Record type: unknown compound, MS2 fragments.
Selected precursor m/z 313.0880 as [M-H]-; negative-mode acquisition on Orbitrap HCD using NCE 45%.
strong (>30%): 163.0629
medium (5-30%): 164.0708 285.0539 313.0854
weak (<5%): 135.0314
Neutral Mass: 314.0950
Precursor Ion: C14H13N6OS-
Formula: C14H14N6OS
Rdbe: 11
Groups: benzene ring; morpholine; thiazole
Smiles: c1cc(-c2csc(N3CCOCC3)n2)cc(-n2cnnn2)c1
